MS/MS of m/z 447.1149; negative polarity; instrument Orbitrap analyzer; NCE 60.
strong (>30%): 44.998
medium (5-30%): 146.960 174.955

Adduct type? [M+HCOO]-
State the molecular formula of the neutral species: C21H23ClN2O2S
Structure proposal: CSc1ccc(CNC(=O)C2CCCN(C(=O)c3ccccc3Cl)C2)cc1
Give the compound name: 1-(2-CHLOROBENZOYL)-N-{[4-(METHYLSULFANYL)PHENYL]METHYL}PIPERIDINE-3-CARBOXAMIDE
